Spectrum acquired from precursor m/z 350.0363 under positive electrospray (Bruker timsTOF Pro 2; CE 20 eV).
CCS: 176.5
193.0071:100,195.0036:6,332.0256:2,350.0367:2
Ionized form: [M+H]+. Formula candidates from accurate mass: C8H11F4N5O2S2 (0.0 ppm), C15H12ClN3O3S (+0.7 ppm), C13H14ClF2N3S2 (+1.3 ppm), C14H14Cl2FNO4 (+1.8 ppm), C13H17ClNO4PS (-4.1 ppm); 118 CHNOPSFCl formulas within 10 ppm. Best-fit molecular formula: C15H12ClN3O3S. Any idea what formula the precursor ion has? C15H13ClN3O3S+. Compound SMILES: Cc1cn2c(=O)c(C(=O)Nc3cc(Cl)cc(C)c3O)cnc2s1.
